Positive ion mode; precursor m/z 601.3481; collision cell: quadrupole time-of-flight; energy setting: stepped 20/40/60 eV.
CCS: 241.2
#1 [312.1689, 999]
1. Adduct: [2M+Na]+
2. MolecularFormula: C16H23N3O2
3. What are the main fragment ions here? 312.1689 C16H23N3NaO2+
4. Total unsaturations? 7
